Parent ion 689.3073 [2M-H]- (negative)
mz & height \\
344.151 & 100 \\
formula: C19H23NO5
instrument: Bruker timsTOF Pro 2
collision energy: 20 eV
ccs: 254.2
